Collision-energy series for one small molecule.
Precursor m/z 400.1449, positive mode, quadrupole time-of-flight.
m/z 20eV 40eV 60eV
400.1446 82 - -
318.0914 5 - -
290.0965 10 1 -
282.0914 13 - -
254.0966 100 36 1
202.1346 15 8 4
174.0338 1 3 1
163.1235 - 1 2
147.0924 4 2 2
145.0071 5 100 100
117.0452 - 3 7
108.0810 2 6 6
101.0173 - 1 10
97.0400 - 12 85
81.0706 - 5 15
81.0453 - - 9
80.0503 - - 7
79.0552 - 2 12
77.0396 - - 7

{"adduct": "[M+H]+", "fragments": "145.0071 C4H5N2O2S+; 101.0173 C3H5N2S+; 81.0706 C6H9+; 79.0552 C6H7+", "formula": "C19H21N5O3S", "smiles": "Cn1nccc1S(=O)(=O)N1CC2CCCC2(c2nc(-c3ccccc3)no2)C1"}
